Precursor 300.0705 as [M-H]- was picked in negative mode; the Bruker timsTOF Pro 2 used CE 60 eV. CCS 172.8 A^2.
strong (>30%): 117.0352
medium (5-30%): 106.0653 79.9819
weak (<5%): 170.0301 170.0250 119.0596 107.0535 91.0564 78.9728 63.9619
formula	C16H15NO3S
smiles	Cc1ccc(S(=O)(=O)NCc2cc3ccccc3o2)cc1
